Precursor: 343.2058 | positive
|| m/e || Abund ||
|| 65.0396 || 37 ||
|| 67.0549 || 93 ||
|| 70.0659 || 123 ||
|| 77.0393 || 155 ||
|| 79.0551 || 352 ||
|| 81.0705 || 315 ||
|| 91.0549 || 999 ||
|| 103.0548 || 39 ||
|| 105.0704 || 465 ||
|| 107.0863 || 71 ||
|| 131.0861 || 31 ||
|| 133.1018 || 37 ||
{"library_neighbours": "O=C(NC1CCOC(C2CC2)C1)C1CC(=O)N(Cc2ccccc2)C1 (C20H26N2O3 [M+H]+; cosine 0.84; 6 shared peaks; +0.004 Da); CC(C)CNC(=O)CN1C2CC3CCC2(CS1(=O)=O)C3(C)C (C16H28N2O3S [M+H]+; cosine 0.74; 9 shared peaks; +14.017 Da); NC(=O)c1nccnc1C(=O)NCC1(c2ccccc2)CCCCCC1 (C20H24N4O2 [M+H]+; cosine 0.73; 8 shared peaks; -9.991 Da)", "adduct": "[M+H]+", "neutral_mass": "342.1977", "candidate_formulas": "C17H30N2O3S (+2.4 ppm), C22H27FO2 (-2.9 ppm), C15H32F2N2S2 (+3.0 ppm), C9H27ClN10O2 (-6.4 ppm); 37 CHNOPSFCl formulas within 10 ppm", "formula": "C17H30N2O3S", "fragments": "105.0704 C8H9+; 91.0549 C7H7+; 81.0705 C6H9+; 79.0551 C6H7+; 77.0393 C6H5+", "groups": "amide; sulfonamide; pyrrolidine", "name": "1-(2-cyclohexylcyclopropanecarbonyl)-N-(propan-2-yl)pyrrolidine-3-sulfonamide", "smiles": "CC(C)NS(=O)(=O)C1CCN(C(=O)C2CC2C2CCCCC2)C1", "instrument": "Bruker timsTOF Pro 2", "collision_energy": "60 eV", "ccs": "188.1"}
